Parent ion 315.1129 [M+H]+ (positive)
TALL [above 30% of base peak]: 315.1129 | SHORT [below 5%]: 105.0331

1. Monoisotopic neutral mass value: 314.1055
2. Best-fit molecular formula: C20H14N2O2
3. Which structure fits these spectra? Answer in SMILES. O=C(Nc1ccc2nc(-c3ccccc3)oc2c1)c1ccccc1
4. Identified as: N-(2-phenyl-1,3-benzoxazol-6-yl)benzamide
5. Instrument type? Orbitrap ID-X
6. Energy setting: 20% (normalized)
